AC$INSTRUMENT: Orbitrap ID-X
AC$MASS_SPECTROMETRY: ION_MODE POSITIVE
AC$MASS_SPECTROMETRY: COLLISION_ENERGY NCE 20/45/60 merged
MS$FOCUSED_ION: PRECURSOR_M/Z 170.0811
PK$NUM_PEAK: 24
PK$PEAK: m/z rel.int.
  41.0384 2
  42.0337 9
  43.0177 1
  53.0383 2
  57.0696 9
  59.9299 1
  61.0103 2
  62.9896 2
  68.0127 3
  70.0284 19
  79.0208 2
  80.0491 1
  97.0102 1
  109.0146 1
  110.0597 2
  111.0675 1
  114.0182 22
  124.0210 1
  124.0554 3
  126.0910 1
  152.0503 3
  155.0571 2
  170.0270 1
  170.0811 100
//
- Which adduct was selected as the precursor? [M+H]+
- Provide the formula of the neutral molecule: C8H11NO3
- In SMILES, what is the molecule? c1nc(C(=O)O)c(C(C)(C)C)o1
